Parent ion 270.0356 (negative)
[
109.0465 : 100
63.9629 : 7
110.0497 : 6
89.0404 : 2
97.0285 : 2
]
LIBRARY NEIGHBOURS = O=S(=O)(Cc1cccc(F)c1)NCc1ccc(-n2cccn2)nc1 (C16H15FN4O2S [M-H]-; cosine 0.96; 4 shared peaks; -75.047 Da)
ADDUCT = [M-H]-
NEUTRAL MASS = 271.0427
CANDIDATE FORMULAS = C10H10FN3O3S (+0.7 ppm), C8H15FNO4PS (-5.4 ppm), C10H13N3O2S2 (-7.5 ppm), C8H9F4N3OS (+9.7 ppm); 35 CHNOPSFCl formulas within 10 ppm
FORMULA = C10H10FN3O3S
FRAGMENTS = 109.0465 C7H6F-, 63.9629 O2S-
GROUPS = sulfonamide, benzene ring, aryl fluoride
SMILES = Cc1nc(NS(=O)(=O)Cc2cccc(F)c2)no1
INSTRUMENT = Bruker timsTOF Pro 2
COLLISION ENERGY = 40 eV
CCS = 157.0
